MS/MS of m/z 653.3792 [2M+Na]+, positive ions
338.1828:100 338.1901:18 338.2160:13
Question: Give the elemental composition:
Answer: C18H25N3O2
Question: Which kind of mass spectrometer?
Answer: Bruker timsTOF Pro 2
Question: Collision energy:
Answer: 60 eV
Question: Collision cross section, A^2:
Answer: 269.6
